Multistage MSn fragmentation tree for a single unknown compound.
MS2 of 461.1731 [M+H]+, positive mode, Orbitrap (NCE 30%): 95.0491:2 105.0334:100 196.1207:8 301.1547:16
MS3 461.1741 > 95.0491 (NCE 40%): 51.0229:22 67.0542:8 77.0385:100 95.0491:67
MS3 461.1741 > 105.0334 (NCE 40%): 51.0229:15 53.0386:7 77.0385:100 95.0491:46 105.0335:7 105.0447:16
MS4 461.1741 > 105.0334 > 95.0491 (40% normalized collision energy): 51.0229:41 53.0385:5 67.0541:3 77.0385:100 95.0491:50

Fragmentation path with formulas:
C23H29N2O6S+ -(C17H22N2O5S)-> C6H7O+
C23H29N2O6S+ -(C16H24N2O5S)-> C7H5O+
{"formula": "C23H28N2O6S", "smiles": "CCOc1cc(NC(=O)c2ccccc2)c(OCC)cc1NC(=O)CC1CCS(=O)(=O)C1"}
